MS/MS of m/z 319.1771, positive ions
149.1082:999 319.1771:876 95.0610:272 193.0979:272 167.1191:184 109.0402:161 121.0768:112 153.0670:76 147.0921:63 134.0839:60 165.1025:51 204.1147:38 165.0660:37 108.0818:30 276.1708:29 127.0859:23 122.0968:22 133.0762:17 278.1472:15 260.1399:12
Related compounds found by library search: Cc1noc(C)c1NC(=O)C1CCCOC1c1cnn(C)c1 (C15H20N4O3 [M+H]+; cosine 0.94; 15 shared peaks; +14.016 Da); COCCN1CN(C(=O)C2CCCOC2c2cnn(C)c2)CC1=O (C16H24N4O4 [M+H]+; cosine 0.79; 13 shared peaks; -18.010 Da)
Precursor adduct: [M+H]+
Formula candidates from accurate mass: C16H22N4O3 (+2.0 ppm), C13H26ClF3N2O (+3.9 ppm), C10H24F2N4O5 (-5.2 ppm), C11H22F4N4O2 (+6.1 ppm); 23 CHNOPSFCl formulas within 10 ppm
What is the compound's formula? C16H22N4O3
Top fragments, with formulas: 193.0979 C10H13N2O2+, 167.1191 C9H15N2O+, 149.1082 C9H13N2+, 109.0402 C5H5N2O+, 95.0610 C5H7N2+
Annotation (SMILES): Cn1cc(C2OCCCC2C(=O)Nc2c(C)noc2CC)cn1
Instrument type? Bruker timsTOF Pro 2
Which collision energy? 20 eV
CCS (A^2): 181.2
